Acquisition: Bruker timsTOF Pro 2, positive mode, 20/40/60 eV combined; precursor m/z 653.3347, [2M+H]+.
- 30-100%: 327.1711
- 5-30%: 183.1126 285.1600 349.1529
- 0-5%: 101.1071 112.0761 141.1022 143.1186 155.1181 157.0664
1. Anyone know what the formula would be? C19H22N2O3
2. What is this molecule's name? 1-(4-acetyl-1,4-diazepan-1-yl)-2-(naphthalen-2-yloxy)ethan-1-one
3. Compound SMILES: CC(=O)N1CCCN(C(=O)COc2ccc3ccccc3c2)CC1
